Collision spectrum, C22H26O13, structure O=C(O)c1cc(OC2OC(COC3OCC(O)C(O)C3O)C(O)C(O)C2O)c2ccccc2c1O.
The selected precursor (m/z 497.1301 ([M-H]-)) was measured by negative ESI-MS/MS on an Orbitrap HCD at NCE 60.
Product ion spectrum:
158.037 272 C10H6O2-
159.045 149 C10H7O2-
171.045 26 C11H7O2-
202.026 999 C11H6O4-
